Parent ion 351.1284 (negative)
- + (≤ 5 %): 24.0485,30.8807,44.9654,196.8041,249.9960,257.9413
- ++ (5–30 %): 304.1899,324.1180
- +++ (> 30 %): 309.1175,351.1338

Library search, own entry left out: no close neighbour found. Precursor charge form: [M-H]-. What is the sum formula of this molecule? C18H22ClFN2O2. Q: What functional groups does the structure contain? amide, benzene ring, aryl fluoride, aryl chloride. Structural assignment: CC(=O)NC(CC1CCC1)C(=O)NC1CC1c1ccc(Cl)c(F)c1. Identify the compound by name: (2R)-N-[(1R,2S)-2-(4-chloro-3-fluorophenyl)cyclopropyl]-3-cyclobutyl-2-acetamidopropanamide. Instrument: Bruker timsTOF Pro 2. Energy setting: 20/40/60 eV combined. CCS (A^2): 210.6.
